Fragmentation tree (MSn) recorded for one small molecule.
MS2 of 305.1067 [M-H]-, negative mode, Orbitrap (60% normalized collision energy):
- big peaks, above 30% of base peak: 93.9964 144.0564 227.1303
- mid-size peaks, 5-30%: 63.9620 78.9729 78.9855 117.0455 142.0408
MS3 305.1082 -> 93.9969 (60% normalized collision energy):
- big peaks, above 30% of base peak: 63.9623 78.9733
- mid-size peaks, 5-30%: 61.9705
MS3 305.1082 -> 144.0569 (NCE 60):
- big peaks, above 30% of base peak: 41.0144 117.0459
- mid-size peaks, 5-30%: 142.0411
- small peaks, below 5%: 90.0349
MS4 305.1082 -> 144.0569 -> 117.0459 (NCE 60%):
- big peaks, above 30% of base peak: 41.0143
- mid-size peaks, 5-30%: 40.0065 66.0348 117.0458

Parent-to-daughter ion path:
C14H17N4O2S- -(C13H13N3)-> CH4NO2S-
C14H17N4O2S- -(C6H11NO2S)-> C8H6N3- -(CHN)-> C7H5N2-
1. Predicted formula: C14H18N4O2S
2. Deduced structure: CS(=O)(=O)N1CCC(CNc2ncnc3ccccc23)C1
